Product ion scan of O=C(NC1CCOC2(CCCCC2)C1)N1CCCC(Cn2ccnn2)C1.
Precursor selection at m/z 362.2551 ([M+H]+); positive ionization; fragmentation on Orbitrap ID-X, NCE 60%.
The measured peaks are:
[44.0493,22](C2H6N+)  [55.0540,7](C4H7+)  [67.0539,26](C5H7+)  [70.0397,10](C2H4N3+)  [79.0539,18](C6H7+)  [81.0695,28](C6H9+)  [93.0696,17](C7H9+)  [98.0961,36](C6H12N+)  [107.0852,9](C8H11+)  [111.0550,9](C5H7N2O+)  [141.1020,16](C7H13N2O+)  [193.1082,100](C9H13N4O+)
